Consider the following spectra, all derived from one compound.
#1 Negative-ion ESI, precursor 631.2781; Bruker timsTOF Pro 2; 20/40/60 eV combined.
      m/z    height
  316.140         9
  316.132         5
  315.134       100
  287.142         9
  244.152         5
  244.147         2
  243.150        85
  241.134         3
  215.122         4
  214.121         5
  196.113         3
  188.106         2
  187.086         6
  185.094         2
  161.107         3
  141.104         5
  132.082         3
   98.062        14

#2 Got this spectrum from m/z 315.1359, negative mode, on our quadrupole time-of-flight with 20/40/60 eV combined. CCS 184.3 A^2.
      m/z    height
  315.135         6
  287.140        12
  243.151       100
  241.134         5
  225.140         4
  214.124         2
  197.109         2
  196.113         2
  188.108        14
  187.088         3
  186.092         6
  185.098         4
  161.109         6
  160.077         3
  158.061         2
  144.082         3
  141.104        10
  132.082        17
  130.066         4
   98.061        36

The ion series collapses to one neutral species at 316.1427 from 631.2781 as [2M-H]-, 316.1432 from 315.1359 as [M-H]-.
1. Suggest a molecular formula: C17H20N2O4
2. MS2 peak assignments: from the [2M-H]- precursor, 315.134 C17H19N2O4-; 287.142 C16H19N2O3-; 243.150 C15H19N2O-; 241.134 C15H17N2O-; 98.062 C5H8NO-
3. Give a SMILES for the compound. O=C(O)C(=O)N1CCN(C(=O)C2(c3ccccc3)CCC2)CC1
4. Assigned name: 2-oxo-2-[4-(1-phenylcyclobutanecarbonyl)piperazin-1-yl]acetic acid
